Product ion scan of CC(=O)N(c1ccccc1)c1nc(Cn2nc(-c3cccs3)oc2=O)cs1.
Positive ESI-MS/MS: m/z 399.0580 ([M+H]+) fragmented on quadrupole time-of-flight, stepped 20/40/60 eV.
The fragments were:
LARGE [over 30%] at m/z 189.049 [C10H9N2S+]; 204.060; 313.058 [C15H13N4S2+]; 357.048 [C16H13N4O2S2+]; 399.059 [C18H15N4O3S2+].
MEDIUM [5 to 30%] at m/z 119.061; 210.016; 215.051.
CCS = 190.0
